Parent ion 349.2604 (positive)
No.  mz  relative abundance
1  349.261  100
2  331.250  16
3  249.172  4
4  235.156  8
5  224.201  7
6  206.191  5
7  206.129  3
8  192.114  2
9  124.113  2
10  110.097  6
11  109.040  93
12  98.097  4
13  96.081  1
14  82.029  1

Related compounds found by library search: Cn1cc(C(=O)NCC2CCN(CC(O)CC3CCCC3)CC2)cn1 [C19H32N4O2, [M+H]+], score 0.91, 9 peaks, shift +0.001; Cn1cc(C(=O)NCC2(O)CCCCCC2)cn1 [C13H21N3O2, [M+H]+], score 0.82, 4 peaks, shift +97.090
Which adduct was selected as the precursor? [M+H]+
Formula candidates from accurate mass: C12H32N10S (-0.3 ppm), C19H32N4O2 (+1.7 ppm), C19H40OS2 (+3.1 ppm), C15H28N10 (+9.4 ppm); 15 CHNOPSFCl formulas within 10 ppm
Give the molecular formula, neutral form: C19H32N4O2
Functional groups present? amide; alcohol; tertiary amine; piperidine; pyrazole
Canonical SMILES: Cn1cc(C(=O)NCC2CCN(CC(O)C3CCCCC3)CC2)cn1
Instrument: Bruker timsTOF Pro 2
Collision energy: 20/40/60 eV combined
Collision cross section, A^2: 192.3
